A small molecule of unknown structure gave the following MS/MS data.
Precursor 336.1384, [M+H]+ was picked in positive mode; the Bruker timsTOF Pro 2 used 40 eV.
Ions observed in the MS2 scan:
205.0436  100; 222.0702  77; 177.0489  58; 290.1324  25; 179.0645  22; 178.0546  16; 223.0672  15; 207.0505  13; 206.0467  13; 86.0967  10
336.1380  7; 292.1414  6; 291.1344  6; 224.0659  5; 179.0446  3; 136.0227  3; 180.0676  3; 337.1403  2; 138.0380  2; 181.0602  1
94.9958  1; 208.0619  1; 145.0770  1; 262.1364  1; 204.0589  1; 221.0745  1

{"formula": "C16H21N3O3S", "groups": "carboxylic acid; amide; thiophene; pyrimidine", "name": "2-methyl-2-({2,4,5-trimethylthieno[2,3-d]pyrimidin-6-yl}formamido)pentanoic acid", "smiles": "CCCC(C)(NC(=O)c1sc2nc(C)nc(C)c2c1C)C(=O)O"}
